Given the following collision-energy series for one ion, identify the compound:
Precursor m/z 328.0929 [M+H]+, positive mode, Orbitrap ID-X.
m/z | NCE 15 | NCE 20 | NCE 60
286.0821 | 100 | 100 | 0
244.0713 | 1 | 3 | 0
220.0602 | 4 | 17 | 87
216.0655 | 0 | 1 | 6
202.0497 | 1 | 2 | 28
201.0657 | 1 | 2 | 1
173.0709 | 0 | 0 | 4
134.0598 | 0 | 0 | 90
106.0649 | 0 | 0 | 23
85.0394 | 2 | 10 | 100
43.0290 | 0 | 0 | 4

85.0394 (C3H5N2O+) becomes the base peak at high energy, while 286.0821 (C14H12N3O4+) holds that role at low energy.
1. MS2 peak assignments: 286.0821 C14H12N3O4+; 202.0497 C11H8NO3+; 85.0394 C3H5N2O+
2. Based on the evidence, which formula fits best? C16H13N3O5
3. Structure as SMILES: CC(=O)Oc1c(C(=O)c2nnc(C)o2)c(=O)n(C)c2ccccc12
